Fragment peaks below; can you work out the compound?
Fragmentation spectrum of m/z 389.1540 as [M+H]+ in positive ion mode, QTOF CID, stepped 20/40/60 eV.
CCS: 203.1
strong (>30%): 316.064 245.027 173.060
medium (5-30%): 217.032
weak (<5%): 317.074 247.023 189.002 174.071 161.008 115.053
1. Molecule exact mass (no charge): 388.1457
2. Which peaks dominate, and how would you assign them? 316.064 C16H14NO4S+, 245.027 C13H9O3S+, 217.032 C12H9O2S+
3. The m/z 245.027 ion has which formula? C13H9O3S+
4. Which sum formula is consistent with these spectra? C20H24N2O4S
5. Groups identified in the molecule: amide, benzene ring, thiophene
6. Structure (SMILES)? CN(CC(=O)NC(C)(C)C)C(=O)c1ccc(-c2ccc3c(c2)OCCO3)s1
7. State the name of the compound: N-tert-butyl-2-{1-[5-(2,3-dihydro-1,4-benzodioxin-6-yl)thiophen-2-yl]-N-methylformamido}acetamide
